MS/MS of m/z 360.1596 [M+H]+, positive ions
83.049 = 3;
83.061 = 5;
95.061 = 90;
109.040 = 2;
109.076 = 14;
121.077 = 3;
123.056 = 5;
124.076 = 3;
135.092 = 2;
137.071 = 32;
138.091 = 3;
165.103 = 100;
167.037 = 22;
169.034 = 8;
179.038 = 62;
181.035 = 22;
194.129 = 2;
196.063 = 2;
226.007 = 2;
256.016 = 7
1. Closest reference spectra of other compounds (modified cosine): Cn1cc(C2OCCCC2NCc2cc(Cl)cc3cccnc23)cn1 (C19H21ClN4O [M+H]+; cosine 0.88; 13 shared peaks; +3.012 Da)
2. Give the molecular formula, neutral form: C18H22ClN5O
3. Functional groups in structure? secondary amine, benzene ring, imidazole, pyrazole, aryl chloride
4. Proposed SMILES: Cn1cc(C2OCCCC2NCc2nc3cc(Cl)ccc3n2C)cn1
5. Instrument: Bruker timsTOF Pro 2
6. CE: 40 eV
7. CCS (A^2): 182.1
